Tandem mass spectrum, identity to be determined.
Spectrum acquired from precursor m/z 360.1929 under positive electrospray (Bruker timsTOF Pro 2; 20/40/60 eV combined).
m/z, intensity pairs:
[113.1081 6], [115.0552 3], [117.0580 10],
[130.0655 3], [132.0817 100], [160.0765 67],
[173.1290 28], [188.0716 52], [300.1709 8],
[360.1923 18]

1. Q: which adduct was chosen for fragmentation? [M+H]+
2. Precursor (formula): C19H26N3O4+
3. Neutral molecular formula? C19H25N3O4
4. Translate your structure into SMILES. c12ccccc1CCC(=O)N2CC(=O)N1CCN(C(C)CC(=O)O)CC1
